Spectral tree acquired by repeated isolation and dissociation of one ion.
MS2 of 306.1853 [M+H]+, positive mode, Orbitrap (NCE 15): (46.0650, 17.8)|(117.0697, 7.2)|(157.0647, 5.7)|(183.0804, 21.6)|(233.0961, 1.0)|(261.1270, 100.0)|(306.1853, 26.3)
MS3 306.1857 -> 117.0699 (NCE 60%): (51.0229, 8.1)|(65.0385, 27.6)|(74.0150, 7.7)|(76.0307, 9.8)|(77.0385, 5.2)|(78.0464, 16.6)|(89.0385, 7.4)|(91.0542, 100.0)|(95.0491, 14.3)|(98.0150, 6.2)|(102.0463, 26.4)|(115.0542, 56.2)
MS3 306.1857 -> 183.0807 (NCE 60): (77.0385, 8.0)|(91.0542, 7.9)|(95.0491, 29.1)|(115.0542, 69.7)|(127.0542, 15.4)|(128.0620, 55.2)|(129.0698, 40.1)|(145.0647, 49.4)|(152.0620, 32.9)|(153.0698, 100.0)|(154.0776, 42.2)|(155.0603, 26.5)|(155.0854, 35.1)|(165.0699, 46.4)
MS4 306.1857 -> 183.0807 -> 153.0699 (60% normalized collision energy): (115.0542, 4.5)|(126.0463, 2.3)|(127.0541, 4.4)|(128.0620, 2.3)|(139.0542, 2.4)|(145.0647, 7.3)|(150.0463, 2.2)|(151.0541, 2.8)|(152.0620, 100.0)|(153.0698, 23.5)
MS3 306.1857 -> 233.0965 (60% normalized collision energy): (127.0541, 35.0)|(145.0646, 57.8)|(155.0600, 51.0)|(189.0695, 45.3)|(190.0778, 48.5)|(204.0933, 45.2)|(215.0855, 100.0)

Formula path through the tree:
C21H24NO+ -(C12H15NO)-> C9H9+
C21H24NO+ -(C8H13N)-> C13H11O+ -(CH2O)-> C12H9+
Q: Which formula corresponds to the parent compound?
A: C21H23NO
Q: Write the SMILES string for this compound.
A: CN(C)C(CCOc1cccc2ccccc12)c1ccccc1
Q: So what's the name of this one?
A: Dapoxetine
